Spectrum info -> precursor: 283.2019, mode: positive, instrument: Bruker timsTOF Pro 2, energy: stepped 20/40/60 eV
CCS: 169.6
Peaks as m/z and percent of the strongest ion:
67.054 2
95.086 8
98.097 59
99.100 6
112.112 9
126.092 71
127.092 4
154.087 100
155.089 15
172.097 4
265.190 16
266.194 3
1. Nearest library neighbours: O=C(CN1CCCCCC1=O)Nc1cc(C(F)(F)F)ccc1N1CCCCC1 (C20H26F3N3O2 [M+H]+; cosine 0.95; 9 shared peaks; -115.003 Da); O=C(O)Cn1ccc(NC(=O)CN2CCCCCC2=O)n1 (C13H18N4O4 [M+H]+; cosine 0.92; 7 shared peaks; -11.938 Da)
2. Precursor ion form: [M+H]+
3. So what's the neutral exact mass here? 282.1943
4. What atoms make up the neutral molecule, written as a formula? C15H26N2O3
5. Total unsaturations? 4
6. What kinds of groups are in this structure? amide, lactam, alcohol
7. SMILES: O=C(CN1CCCCCC1=O)NCC1CCCCC1O
